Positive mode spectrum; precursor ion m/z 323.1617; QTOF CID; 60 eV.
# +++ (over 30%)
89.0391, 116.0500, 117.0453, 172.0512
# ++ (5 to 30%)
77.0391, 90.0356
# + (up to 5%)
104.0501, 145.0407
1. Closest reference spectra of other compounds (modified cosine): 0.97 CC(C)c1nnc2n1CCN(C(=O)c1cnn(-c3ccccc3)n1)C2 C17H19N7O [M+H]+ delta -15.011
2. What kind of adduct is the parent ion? [M+H]+
3. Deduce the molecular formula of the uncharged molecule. C17H18N6O
4. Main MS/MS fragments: 172.0512 C9H6N3O+, 117.0453 C7H5N2+, 116.0500 C8H6N+, 90.0356 C6H4N+, 77.0391 C6H5+
5. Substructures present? amide; benzene ring; pyrrolidine; pyrazole
6. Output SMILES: Cc1cnn(C2CCN(C(=O)c3cnn(-c4ccccc4)n3)C2)c1
